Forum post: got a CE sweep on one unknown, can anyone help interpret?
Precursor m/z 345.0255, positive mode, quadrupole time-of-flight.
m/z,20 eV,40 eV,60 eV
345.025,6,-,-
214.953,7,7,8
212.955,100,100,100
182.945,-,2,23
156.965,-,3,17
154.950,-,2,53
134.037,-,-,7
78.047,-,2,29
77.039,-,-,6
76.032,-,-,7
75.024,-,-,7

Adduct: [M+H]+
What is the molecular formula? C13H14BrFN2O3
Which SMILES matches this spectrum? NC(=O)C1CC(F)CN1Cc1cc2c(cc1Br)OCO2
